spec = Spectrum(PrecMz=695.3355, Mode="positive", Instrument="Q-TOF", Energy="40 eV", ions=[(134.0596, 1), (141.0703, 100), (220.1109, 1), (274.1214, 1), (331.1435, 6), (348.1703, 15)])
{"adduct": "[2M+H]+", "formula": "C21H21N3O2", "smiles": "CN(Cc1cccc(C(N)=O)c1)C(=O)NCc1ccc2ccccc2c1"}
